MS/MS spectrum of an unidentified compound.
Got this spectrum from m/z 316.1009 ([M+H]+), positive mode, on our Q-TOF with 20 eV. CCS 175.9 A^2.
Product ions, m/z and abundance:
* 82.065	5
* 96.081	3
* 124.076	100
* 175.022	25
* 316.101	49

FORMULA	C17H17NO3S
SMILES	CC(C)c1cnc(CS(=O)(=O)c2ccc3ccccc3c2)o1
